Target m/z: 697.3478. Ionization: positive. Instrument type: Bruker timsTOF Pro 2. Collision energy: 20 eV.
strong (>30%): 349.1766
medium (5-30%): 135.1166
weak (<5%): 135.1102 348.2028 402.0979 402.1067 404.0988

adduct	[2M+H]+
neutral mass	348.1685
formula	C18H24N2O5
smiles	COC(=O)c1ncoc1COCC(=O)NC12CC3CC(CC(C3)C1)C2
name	methyl 5-({[(adamantan-1-yl)carbamoyl]methoxy}methyl)-1,3-oxazole-4-carboxylate
